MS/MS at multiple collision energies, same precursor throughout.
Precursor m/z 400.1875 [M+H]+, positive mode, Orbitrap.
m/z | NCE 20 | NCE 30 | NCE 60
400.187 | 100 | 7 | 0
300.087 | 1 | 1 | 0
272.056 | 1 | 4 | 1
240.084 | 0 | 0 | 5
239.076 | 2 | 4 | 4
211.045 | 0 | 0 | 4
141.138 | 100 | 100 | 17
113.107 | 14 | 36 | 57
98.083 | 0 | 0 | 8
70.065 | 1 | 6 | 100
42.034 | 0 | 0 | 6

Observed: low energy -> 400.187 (C22H30N3S2+) base peak; high energy -> 70.065 (C4H8N+) base peak.
1. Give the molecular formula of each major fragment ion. 141.138 C8H17N2+, 113.107 C6H13N2+, 70.065 C4H8N+
2. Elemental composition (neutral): C22H29N3S2
3. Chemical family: Phenothiazines
4. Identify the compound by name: thiethylperazine
5. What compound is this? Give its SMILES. CCSc1ccc2c(c1)N(CCCN1CCN(C)CC1)c1ccccc1S2
